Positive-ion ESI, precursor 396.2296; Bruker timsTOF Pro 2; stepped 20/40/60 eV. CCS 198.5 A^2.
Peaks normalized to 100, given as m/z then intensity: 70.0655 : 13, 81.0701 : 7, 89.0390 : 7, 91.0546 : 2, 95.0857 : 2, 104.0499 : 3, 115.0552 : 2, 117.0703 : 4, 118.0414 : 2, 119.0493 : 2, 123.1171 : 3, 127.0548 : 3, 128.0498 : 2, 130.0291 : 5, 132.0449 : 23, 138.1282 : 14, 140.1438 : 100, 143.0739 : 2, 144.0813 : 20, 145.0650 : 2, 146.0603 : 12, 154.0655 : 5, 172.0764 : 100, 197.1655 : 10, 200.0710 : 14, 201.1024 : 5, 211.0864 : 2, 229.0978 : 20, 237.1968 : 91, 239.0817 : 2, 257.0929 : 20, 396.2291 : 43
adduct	[M+H]+
formula	C23H29N3O3
smiles	CC1CCN(C(=O)CNC(=O)C2c3ccccc3C(=O)N2C2CC2)CC12CCC2
